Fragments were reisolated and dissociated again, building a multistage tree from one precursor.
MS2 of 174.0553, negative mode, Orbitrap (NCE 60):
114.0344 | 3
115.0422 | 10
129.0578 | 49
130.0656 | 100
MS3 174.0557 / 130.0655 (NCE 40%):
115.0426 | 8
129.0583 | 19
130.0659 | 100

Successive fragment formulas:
C10H8NO2-, minus CO2 gives C9H8N-
Precursor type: [M-H]-. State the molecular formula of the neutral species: C10H9NO2. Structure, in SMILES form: c12cc(C(=O)O)[nH]c1cccc2C. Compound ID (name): 4-Methyl-1H-indole-2-carboxylic acid.
